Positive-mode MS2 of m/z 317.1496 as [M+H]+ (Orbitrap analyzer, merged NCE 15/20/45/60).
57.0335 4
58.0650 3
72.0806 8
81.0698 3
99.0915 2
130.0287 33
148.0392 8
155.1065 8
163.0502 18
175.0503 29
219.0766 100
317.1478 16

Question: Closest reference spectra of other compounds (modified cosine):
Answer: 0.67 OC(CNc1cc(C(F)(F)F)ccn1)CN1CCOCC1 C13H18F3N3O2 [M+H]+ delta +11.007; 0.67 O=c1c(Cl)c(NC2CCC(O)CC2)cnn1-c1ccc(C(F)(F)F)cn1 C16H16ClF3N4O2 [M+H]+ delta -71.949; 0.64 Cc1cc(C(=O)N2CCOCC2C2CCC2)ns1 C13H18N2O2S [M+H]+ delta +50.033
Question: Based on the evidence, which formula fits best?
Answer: C17H20N2O4
Question: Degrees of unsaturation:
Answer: 9
Question: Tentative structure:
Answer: C1CCC2(CC1)OCC(Cn1[nH]c(=O)c3ccccc3c1=O)O2
